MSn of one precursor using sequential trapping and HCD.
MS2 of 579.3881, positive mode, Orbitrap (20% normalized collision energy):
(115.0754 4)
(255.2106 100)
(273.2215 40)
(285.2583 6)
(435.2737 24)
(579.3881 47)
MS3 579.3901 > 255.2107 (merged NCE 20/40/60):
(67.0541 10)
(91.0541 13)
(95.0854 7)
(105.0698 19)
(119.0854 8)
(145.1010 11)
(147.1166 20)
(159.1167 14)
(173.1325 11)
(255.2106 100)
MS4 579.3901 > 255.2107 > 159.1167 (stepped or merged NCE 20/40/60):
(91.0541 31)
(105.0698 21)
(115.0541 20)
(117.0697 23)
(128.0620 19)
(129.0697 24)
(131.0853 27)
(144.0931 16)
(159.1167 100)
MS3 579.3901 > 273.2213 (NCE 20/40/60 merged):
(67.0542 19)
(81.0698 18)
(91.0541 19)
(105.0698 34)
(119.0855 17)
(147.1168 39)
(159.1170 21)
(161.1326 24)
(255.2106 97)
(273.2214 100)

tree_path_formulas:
C33H55O8+ -(C14H28O8)-> C19H27+ -(C7H12)-> C12H15+
C33H55O8+ -(C14H26O7)-> C19H29O+
Note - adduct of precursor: [M+H]+. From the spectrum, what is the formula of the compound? C33H54O8. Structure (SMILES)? CC1CCC2(OC1)OC1CC3C4CCC5CC(OC6OC(CO)C(O)C(O)C6O)CCC5(C)C4CCC3(C)C1C2C. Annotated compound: TIMOSAPONIN A1. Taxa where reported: Anemarrhena asphodeloides, Solanum melongena, Solanum lyratum.
